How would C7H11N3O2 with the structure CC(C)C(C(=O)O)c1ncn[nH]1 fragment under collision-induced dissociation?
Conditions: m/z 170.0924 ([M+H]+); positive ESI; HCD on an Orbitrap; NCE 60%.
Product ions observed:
**over 30%** 55.0288; 55.0540 [C4H7+]; 83.0475 [C3H5N3+]; 96.0553 [C4H6N3+]; 100.0502 [C3H6N3O+]; 124.0866 [C6H10N3+]
**5 to 30%** 54.0336; 70.0396 [C2H4N3+]; 82.0396 [C3H4N3+]; 82.0521; 109.0631 [C5H7N3+]; 110.0346 [C4H4N3O+]
